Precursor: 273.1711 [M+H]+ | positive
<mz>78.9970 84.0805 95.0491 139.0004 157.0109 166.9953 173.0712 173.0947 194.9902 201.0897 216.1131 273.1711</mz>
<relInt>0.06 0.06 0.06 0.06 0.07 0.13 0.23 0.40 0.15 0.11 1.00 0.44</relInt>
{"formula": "C15H20N4O", "fragments": "216.1131 C12H14N3O+; 173.0947 C10H11N3+; 173.0712 C10H9N2O+", "groups": "methoxy; tertiary amine; benzene ring; piperazine", "name": "6-methoxy-3-methyl-2-(4-methylpiperazin-1-yl)quinoxaline", "smiles": "COc1ccc2nc(N3CCN(C)CC3)c(C)nc2c1", "instrument": "Orbitrap ID-X, MSn scans merged into one pseudo-MS2", "collision_energy": "NCE 20/30/40/60 merged"}
